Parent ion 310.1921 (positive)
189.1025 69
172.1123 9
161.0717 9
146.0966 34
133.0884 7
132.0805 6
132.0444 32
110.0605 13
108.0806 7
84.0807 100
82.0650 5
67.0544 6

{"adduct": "[M+H]+", "neutral_mass": "309.1841", "candidate_formulas": "C19H23N3O (+2.3 ppm), C18H28ClNO (-3.6 ppm), C12H20FN9 (+7.3 ppm); 16 CHNOPSFCl formulas within 10 ppm", "formula": "C19H23N3O", "precursor_ion": "C19H24N3O+", "fragments": "189.1025 C11H13N2O+; 146.0966 C10H12N+; 84.0807 C5H10N+", "diagnostic_ions": "84.0807 = tetrahydropyridinium (piperidine type)", "smiles": "CN(c1ccccc1)C1CCN(C(=O)Nc2ccccc2)CC1", "instrument": "Bruker timsTOF Pro 2", "collision_energy": "40 eV", "ccs": "170.7"}
